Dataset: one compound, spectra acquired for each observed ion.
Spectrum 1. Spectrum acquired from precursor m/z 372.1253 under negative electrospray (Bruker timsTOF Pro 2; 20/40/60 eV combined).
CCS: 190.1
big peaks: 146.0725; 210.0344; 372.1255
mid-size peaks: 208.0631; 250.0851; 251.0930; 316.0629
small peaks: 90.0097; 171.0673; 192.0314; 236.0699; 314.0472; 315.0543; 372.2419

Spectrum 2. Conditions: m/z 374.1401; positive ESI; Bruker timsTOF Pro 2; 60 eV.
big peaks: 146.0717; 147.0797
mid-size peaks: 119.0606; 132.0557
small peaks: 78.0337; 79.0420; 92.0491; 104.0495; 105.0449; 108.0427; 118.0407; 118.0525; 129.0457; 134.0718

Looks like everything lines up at 373.1326 from 372.1253 as [M-H]-, 373.1328 from 374.1401 as [M+H]+ neutral.
Question: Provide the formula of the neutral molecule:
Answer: C16H19N7O2S
Question: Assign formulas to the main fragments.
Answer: from the [M+H]+ precursor, 146.0717 C8H8N3+; 134.0718 C7H8N3+; 132.0557 C7H6N3+; 119.0606 C7H7N2+
Question: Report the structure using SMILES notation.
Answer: Cc1nn(C)c2ncc(S(=O)(=O)Nc3nn(C(C)(C)C)cc3C#N)cc12
